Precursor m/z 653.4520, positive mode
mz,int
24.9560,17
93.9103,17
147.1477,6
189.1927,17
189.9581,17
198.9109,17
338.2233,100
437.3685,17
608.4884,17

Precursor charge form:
[2M+Na]+
Which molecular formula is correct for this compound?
C19H29N3O
Composition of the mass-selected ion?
C38H58N6NaO2+
Elucidated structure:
O=C(CNc1ccccc1N1CCCCC1)NC1CCCCC1
Instrument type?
Bruker timsTOF Pro 2
CE:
20 eV
Collision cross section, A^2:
259.9
